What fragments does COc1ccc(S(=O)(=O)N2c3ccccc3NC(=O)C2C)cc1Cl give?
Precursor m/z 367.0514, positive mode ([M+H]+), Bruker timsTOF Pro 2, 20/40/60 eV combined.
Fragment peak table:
30-100% | 119.061
5-30% | 161.071 134.084 133.076
0-5% | 339.057 147.056 143.061 92.050
